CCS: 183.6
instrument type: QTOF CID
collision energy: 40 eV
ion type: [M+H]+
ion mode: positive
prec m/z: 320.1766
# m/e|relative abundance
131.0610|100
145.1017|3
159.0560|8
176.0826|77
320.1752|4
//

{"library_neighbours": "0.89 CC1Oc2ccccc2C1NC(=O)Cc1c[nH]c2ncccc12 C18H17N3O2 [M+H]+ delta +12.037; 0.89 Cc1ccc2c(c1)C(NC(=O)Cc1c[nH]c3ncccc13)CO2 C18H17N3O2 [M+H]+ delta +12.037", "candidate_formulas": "C17H22FN3O2 (-0.9 ppm), C20H21N3O (+2.7 ppm), C13H18FN9 (+7.5 ppm); 22 CHNOPSFCl formulas within 10 ppm", "formula": "C20H21N3O", "fragments": "176.0826 C9H10N3O+; 159.0560 C9H7N2O+; 131.0610 C8H7N2+", "smiles": "CC1(NC(=O)Cc2c[nH]c3ncccc23)CCCc2ccccc21"}
